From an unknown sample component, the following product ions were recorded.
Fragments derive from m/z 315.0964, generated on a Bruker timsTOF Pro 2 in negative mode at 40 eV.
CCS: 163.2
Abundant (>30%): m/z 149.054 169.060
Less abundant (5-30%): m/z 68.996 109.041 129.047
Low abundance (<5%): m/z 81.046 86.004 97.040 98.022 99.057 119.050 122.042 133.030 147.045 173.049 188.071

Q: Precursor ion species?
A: [M-H]-
Q: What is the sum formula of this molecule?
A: C14H15F3N2O3
Q: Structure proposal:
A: CN(CC(=O)NCC(F)(F)F)C(=O)C1COc2ccccc21
